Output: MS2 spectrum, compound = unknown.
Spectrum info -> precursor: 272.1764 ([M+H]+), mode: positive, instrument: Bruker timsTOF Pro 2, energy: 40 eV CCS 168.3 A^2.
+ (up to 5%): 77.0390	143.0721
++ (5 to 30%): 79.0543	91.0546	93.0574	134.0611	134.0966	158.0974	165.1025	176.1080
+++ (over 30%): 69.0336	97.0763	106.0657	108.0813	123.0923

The [M+H]+ assignment implies a neutral mass of 272.1764 - 1.0073 = 271.1691 Da.
Of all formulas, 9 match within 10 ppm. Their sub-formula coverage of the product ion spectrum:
C13H22FN3O2 -1.8 ppm, 83%
C16H21N3O +2.4 ppm, 97%
C14H26NO2P -3.7 ppm, 51%
C9H18FN9 +8.1 ppm, 79%
C13H25N3OS -10.0 ppm, 83%
C16H21N3O was retained as the molecular formula: +2.4 ppm, RDBE 8, best fragment agreement.
Can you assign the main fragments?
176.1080 C11H14NO+, loss of C5H8N2
123.0923 C7H11N2+, loss of C9H11NO
108.0813 C7H10N+, loss of C9H12N2O
106.0657 C7H8N+, loss of C9H14N2O
97.0763 C5H9N2+, loss of C11H13NO
91.0546 C7H7+, loss of C9H15N3O
69.0336 C4H5O+, loss of C12H17N3
The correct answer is 3-(3,5-dimethyl-1H-pyrazol-1-yl)-N-(4-methylphenyl)butanamide, C16H21N3O, SMILES Cc1ccc(NC(=O)CC(C)n2nc(C)cc2C)cc1.
Spatial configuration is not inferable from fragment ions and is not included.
